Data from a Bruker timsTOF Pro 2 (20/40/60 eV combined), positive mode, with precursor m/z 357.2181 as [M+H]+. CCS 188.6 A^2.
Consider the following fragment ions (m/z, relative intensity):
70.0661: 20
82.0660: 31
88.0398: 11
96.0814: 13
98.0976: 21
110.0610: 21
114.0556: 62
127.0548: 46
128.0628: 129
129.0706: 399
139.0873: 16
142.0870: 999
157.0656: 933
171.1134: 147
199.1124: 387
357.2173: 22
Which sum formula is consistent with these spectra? C21H28N2O3
Structure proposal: COC1CCN(C(=O)NCc2c(OC(C)C)ccc3ccccc23)CC1
